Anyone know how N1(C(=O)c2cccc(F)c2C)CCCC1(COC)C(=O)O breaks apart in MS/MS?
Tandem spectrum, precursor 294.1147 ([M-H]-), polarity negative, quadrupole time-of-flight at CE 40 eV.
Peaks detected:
(89.0390 31), (109.0457 100)
(162.0352 28), (168.0822 11)
(176.0517 8), (198.0730 8)
(200.0512 33), (202.0682 61)
CCS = 163.7
